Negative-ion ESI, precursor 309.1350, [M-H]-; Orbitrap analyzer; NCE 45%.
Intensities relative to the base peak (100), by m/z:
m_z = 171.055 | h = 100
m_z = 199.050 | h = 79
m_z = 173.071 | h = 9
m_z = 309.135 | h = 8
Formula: C17H18N4O2
Groups: amide, benzene ring, pyrimidine
Smiles: Cn1cccc1CNC(=O)CCc1nc(=O)c2ccccc2[nH]1
